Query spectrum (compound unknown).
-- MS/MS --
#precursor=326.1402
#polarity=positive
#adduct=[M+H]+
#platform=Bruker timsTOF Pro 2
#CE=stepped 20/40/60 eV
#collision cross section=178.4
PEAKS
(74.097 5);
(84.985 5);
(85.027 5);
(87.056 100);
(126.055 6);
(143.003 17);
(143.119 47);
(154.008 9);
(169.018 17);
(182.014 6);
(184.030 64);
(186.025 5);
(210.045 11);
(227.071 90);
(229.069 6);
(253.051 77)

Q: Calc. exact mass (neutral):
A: 325.1321
Q: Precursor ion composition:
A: C12H20N7O2S+
Q: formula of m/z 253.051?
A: C8H9N6O2S+
Q: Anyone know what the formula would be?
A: C12H19N7O2S
Q: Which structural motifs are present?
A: urea, thioether
Q: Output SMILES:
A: Cc1nn2c(SCCNC(=O)NC(C)(C)C)nnc2nc1O
